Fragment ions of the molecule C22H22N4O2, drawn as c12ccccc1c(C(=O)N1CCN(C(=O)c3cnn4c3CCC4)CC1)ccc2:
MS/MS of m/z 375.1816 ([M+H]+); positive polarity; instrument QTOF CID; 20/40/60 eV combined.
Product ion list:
s [>30%]: 127.0547, 135.0558, 155.0501 | w [<5%]: 80.0502, 375.1826
CCS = 195.8
